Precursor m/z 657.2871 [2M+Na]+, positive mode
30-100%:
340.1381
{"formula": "C15H19N5O3", "fragments": "340.1381 C15H19N5NaO3+", "groups": "amide; methoxy; pyrrolidine", "smiles": "COC1CC(c2ncn[nH]2)N(C(=O)c2noc3c2CCCC3)C1", "instrument": "Bruker timsTOF Pro 2", "collision_energy": "40 eV", "ccs": "254.2"}
